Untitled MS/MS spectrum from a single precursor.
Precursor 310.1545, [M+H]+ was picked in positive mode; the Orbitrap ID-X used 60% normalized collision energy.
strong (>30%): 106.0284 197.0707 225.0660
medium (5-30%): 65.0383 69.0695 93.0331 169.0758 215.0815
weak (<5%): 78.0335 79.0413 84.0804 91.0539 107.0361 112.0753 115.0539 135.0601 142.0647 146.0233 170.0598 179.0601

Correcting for [M+H]+, the parent compound comes out at 310.1545 - 1.0073 = 309.1472 Da.
Against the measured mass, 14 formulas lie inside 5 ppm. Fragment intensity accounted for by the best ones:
C8H17F2N9O2 -0.3 ppm, 86%
C10H23N5O4S +0.5 ppm, 76%
C18H19N3O2 -1.6 ppm, 99%
C9H21FN7O2P -2.0 ppm, 84%
C18H19N3O2 was retained as the molecular formula: -1.6 ppm, RDBE 11, best fragment agreement.
Top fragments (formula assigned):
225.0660 C13H9N2O2+, loss of piperidine (C5H11N)
215.0815 C12H11N2O2+, loss of C6H9N
197.0707 C12H9N2O+, loss of C6H11NO
169.0758 C11H9N2+, loss of C7H11NO2
106.0284 C6H4NO+, loss of C12H16N2O
93.0331 C6H5O+, loss of C12H15N3O
79.0413 C5H5N+, loss of C13H15N2O2
69.0695 C5H9+, loss of C13H11N3O2
65.0383 C5H5+, loss of C13H15N3O2
Fragment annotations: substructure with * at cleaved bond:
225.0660 *C(=O)c1cccc(NC(=O)c2ccncc2)c1
197.0707 *c1cccc(NC(=O)c2ccncc2)c1
106.0284 *C(=O)c1ccncc1
79.0413 *c1ccncc1
Best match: N-[3-(1-piperidinylcarbonyl)phenyl]isonicotinamide (C18H19N3O2), SMILES O=C(Nc1cccc(C(=O)N2CCCCC2)c1)c1ccncc1
